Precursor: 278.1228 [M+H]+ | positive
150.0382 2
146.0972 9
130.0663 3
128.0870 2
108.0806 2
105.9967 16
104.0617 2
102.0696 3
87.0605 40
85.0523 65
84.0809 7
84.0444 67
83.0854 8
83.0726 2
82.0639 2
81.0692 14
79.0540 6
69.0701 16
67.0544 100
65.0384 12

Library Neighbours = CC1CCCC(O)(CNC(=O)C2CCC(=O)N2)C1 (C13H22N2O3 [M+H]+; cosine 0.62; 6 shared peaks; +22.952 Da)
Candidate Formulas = C10H14F3N5O (+1.7 ppm), C12H20FNO3S (+2.6 ppm), C9H19ClF3N3O (-4.9 ppm), C12H23NO2S2 (-5.4 ppm), C9H18F3NO5 (+6.6 ppm); 16 CHNOPSFCl formulas within 10 ppm
Formula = C12H20FNO3S
Fragments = 146.0972 C7H13FNO+; 105.9967 C2H4NO2S+; 87.0605 C5H8F+; 85.0523 C4H7NO+; 84.0444 C4H6NO+; 69.0701 C5H9+; 67.0544 C5H7+; 65.0384 C5H5+
Smiles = O=C(CS(=O)(=O)C1CCCC1)NC1CC(CF)C1
Name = 2-(cyclopentanesulfonyl)-N-[(1r,3r)-3-(fluoromethyl)cyclobutyl]acetamide
Instrument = Bruker timsTOF Pro 2
Collision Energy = 40 eV
Ccs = 164.5
